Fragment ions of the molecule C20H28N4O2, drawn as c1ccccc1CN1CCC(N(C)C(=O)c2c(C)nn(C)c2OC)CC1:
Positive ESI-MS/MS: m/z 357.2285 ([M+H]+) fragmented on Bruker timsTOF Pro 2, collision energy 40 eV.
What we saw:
91.054 [14] (C7H7+)
138.043 [22] (C6H6N2O2+)
153.066 [100] (C7H9N2O2+)
174.128 [4] (C12H16N+)
CCS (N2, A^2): 185.1
